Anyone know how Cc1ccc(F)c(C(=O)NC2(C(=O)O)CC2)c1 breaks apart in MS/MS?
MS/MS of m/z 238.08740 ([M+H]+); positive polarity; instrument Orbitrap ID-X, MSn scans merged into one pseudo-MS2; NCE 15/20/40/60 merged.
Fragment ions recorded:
56.04940 (49, C3H6N+), 57.01344 (113), 59.02908 (77), 63.02283 (72), 83.02903 (637), 89.03847 (54, C7H5+), 109.04466 (659, C7H6F+), 137.03964 (999, C8H6FO+), 149.07597 (82), 192.08177 (663, C11H11FNO+), 220.07689 (304, C12H11FNO2+), 238.08753 (59, C12H13FNO3+)
